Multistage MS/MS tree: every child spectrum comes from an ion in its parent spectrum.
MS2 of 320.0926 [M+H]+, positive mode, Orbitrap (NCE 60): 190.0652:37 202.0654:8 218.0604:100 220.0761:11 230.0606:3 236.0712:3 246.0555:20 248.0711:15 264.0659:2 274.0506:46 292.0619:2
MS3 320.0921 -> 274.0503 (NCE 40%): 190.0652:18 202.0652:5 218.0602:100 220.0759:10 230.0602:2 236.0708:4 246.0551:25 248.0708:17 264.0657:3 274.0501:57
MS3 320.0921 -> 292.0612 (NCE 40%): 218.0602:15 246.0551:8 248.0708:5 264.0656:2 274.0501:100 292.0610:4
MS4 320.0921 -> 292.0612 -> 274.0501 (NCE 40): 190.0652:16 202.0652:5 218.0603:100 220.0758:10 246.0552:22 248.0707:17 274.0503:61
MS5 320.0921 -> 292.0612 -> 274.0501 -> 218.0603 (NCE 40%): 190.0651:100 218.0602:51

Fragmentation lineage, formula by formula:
C19H14NO4+ -(C2H6O)-> C17H8NO3+
C19H14NO4+ -(C2H4)-> C17H10NO4+ -(H2O)-> C17H8NO3+ -(C2O2)-> C15H8NO+
Formula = C19H13NO4
Smiles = CCOC(=O)c1c2c3c(cccc3[nH]c1=O)C(=O)c1ccccc1-2
Name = NQDI-1
